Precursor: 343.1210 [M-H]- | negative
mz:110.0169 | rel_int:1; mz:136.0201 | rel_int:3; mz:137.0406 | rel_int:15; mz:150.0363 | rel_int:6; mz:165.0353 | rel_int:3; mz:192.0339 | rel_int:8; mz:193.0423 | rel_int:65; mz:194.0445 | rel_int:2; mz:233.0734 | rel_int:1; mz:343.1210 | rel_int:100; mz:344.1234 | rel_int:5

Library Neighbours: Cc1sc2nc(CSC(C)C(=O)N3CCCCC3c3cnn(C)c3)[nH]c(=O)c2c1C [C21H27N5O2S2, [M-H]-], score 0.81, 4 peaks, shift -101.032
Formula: C17H17FN4O3
Fragments: 193.0423 C9H6FN2O2-, 192.0339 C9H5FN2O2-, 150.0363 C8H5FNO-
Smiles: Cn1nccc1C1OCCC1NC(=O)Cc1noc2ccc(F)cc12
Instrument: Bruker timsTOF Pro 2
Collision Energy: stepped 20/40/60 eV
Ccs: 187.0
